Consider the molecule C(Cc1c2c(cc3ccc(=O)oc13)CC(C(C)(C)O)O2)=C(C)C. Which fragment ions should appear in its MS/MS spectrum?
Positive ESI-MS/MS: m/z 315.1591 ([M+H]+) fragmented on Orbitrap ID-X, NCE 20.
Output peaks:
[163.0754,42],
[187.0392,113] (C11H7O3+),
[225.0694,25],
[229.0861,29] (C14H13O3+),
[241.0861,195] (C15H13O3+),
[259.0965,589] (C15H15O4+),
[297.1480,25] (C19H21O3+),
[315.1593,1000] (C19H23O4+)
